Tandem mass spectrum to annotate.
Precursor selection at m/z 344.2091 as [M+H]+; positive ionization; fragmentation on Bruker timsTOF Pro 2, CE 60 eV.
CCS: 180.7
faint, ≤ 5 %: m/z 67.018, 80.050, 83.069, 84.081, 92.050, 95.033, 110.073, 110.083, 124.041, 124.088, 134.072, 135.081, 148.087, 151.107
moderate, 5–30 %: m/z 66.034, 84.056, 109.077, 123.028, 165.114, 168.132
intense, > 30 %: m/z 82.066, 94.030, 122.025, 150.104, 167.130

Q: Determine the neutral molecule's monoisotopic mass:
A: 343.2008
Q: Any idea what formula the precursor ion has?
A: C18H26N5O2+
Q: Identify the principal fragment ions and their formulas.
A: 167.130 C8H15N4+; 165.114 C8H13N4+; 150.104 C8H12N3+; 122.025 C6H4NO2+; 94.030 C5H4NO+; 84.056 C3H6N3+; 82.066 C5H8N+; 66.034 C4H4N+
Q: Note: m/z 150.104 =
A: C8H12N3+
Q: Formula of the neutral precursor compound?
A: C18H25N5O2
Q: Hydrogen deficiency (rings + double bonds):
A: 9
Q: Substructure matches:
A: amide; pyridine; piperidine
Q: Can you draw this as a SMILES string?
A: CC(C)COc1ncccc1C(=O)N1CCC(c2nncn2C)CC1
